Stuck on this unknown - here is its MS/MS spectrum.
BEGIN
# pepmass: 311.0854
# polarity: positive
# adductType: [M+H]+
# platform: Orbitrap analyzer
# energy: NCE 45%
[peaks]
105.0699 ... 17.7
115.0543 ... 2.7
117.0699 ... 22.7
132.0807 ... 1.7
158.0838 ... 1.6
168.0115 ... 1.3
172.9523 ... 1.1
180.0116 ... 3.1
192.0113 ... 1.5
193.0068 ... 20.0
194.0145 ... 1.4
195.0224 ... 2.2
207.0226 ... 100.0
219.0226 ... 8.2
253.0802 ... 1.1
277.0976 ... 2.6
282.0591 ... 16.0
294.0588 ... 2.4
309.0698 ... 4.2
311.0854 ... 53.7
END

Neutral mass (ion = [M+H]+): 311.0854 - 1.0073 = 310.0781 Da.
How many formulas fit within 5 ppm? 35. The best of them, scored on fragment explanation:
C9H16ClFN6OS +0.8 ppm, 96%
C8H16FN6O2PS +1.3 ppm, 90%
C11H13F3N2O5 +1.5 ppm, 96%
C17H14N2O2S +1.7 ppm, 99%
C14H15FN2O3S -2.0 ppm, 87%
Top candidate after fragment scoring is C17H14N2O2S at +1.7 ppm with RDBE 12.
Candidate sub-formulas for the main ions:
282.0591 C16H12NO2S+, loss of CH3N
219.0226 C10H7N2O2S+, loss of C7H8
207.0226 C9H7N2O2S+, loss of C8H8
193.0068 C8H5N2O2S+, loss of C9H10
180.0116 C8H6NO2S+, loss of C9H9N
117.0699 C9H9+, loss of C8H6N2O2S
105.0699 C8H9+, loss of C9H6N2O2S
Substructures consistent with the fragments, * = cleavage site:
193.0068 *N(*)c1nc2cc3c(cc2s1)OCO3
180.0116 *c1nc2cc3c(cc2s1)OCO3
117.0699 *CCc1ccccc1C*
Final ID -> c1ccc2c(c1)CCN(c1nc3cc4c(cc3s1)OCO4)C2 | C17H14N2O2S
